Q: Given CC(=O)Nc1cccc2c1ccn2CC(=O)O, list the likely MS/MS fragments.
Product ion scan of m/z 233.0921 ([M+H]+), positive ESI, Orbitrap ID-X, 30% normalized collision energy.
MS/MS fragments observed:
132.0687 212 C8H8N2+
145.0766 444 C9H9N2+
146.0606 117 C9H8NO+
187.0874 234 C11H11N2O+
191.0823 999 C10H11N2O2+
192.0658 47
215.0826 90 C12H11N2O2+
233.0933 117 C12H13N2O3+
